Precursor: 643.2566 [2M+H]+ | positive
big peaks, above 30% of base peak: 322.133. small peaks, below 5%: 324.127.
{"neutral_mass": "321.1244", "formula": "C16H20ClN3O2", "precursor_ion": "C32H41Cl2N6O4+", "instrument": "Bruker timsTOF Pro 2", "collision_energy": "20 eV", "ccs": "242.1"}
